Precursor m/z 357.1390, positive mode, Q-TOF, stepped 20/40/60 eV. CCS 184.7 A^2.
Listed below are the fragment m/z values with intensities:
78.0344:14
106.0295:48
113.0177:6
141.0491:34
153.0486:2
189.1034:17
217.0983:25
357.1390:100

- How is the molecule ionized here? [M+H]+
- Exact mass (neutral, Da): 356.1307
- Ion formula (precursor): C18H21N4O2S+
- Annotate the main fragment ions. 217.0983 C12H13N2O2+, 141.0491 C6H9N2S+, 106.0295 C6H4NO+
- Fragment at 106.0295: C6H4NO+
- m/z 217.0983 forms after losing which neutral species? C6H8N2S
- Identify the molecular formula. C18H20N4O2S
- What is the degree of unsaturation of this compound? 11
- Functional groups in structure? amide; pyridine; piperidine; thiazole
- Suggested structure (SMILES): O=C(Nc1nc(C2CC2)cs1)C1CCCN(C(=O)c2ccncc2)C1
